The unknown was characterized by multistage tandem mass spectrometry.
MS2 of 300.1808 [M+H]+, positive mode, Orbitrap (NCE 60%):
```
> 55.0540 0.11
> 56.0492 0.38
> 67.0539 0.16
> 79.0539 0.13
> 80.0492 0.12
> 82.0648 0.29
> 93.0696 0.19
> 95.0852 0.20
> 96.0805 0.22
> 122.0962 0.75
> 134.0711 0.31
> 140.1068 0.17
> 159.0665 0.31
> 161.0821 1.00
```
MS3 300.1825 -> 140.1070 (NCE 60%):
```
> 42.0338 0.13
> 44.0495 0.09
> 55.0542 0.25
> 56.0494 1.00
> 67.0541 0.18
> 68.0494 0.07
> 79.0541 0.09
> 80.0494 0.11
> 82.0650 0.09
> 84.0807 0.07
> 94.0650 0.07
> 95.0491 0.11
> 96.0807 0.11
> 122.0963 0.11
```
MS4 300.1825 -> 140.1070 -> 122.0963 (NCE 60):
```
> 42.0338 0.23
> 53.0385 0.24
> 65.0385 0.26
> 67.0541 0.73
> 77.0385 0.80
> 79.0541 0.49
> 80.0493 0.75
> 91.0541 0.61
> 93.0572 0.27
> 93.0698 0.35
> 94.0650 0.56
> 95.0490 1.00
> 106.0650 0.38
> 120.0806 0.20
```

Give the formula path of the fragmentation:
C16H22N5O+ -(C8H8N4)-> C8H14NO+ -(H2O)-> C8H12N+
Formula	C16H21N5O
Smiles	O=C(CCC1CCNCC1)Nc1ccc(-c2ncn[nH]2)cc1
